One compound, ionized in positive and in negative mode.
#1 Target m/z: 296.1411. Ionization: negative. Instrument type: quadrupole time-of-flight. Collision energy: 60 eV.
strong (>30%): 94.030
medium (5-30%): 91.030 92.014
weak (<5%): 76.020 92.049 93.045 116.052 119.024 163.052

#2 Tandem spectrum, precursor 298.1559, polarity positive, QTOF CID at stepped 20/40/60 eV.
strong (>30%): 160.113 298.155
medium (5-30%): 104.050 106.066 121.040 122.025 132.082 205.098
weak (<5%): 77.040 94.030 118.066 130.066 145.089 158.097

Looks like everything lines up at 297.1484 from 296.1411 as [M-H]-; 297.1486 from 298.1559 as [M+H]+ neutral.
{"formula": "C17H19N3O2", "fragments": "from the [M-H]- precursor, 119.024 C6H3N2O-; 94.030 C5H4NO-; 92.014 C5H2NO-; 91.030 C5H3N2-; 76.020 C5H2N-", "smiles": "C1CC(NC(=O)c2cccnc2O)CCN1c1ccccc1"}
